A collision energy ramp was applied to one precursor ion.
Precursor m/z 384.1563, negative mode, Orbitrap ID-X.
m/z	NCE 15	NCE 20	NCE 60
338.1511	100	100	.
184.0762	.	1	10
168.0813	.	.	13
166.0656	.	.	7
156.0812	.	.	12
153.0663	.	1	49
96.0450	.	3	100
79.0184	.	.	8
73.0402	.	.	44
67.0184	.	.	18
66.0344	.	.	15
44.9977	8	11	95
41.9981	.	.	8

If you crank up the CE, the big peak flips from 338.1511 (C19H20N3O3-) to 96.0450 (C5H6NO-).
Adduct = [M+HCOO]-
Formula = C19H21N3O3
Smiles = O=C(CCCc1c[nH]c2ccccc12)NCC(=O)NCc1ccco1
Name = N-({[(furan-2-yl)methyl]carbamoyl}methyl)-4-(1H-indol-3-yl)butanamide
